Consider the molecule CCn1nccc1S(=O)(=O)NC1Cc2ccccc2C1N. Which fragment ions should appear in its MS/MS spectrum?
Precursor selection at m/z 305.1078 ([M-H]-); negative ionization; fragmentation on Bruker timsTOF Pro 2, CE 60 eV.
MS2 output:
77.9658 / 1.000 NO2S-
146.0024 / 0.686 C3H4N3O2S-
67.0302 / 0.200 C3H3N2-
82.0410 / 0.094
174.0338 / 0.088 C5H8N3O2S-
127.9918 / 0.064 C3H2N3OS-
95.0618 / 0.034 C5H7N2-
CCS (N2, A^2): 167.8
